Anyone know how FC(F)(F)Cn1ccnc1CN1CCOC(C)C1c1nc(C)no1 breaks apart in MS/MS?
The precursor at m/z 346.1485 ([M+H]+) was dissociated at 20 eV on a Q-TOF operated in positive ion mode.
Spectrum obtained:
112.0762 (124, C6H10NO+), 163.0484 (131, C6H6F3N2+), 165.0640 (35, C6H8F3N2+), 196.1087 (58, C9H14N3O2+), 262.1170 (999, C11H15F3N3O+), 346.1491 (220, C14H19F3N5O2+)
